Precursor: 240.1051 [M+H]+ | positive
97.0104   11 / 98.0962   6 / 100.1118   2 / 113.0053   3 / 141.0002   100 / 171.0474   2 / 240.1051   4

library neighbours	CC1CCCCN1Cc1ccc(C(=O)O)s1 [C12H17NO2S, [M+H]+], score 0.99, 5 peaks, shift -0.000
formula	C12H17NO2S
precursor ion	C12H18NO2S+
rdbe	5
smiles	N1(Cc2ccc(C(=O)O)s2)CCCC(C)C1
instrument	Orbitrap ID-X
collision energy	30% (normalized)
